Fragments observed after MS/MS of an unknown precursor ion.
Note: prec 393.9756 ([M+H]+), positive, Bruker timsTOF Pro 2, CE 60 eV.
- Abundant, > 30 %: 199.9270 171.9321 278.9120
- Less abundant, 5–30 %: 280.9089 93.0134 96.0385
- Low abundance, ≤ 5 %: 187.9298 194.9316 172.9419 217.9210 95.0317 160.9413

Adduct [M+H]+ -> M = 393.9756 - 1.0073 = 392.9683 Da
The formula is C13H13BrFNO5S (+0.4 ppm, RDBE 7).
Working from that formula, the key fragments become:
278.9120 C8H5BrFO3S+, loss of C5H9NO2
199.9270 C7H2BrFO+, loss of C6H12NO4S
171.9321 C6H2BrF+, loss of C7H12NO5S
Fragment-to-structure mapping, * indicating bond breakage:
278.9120 *C(=O)c1cc(Br)cc(S(C)(=O)=O)c1F
199.9270 *C(=O)c1cc(Br)cc(*)c1F
171.9321 *c1cc(Br)cc(*)c1F
Name: 1-(5-bromo-2-fluoro-3-methanesulfonylbenzoyl)pyrrolidine-3-carboxylic acid; Formula: C13H13BrFNO5S; SMILES: CS(=O)(=O)c1cc(Br)cc(C(=O)N2CCC(C(=O)O)C2)c1F
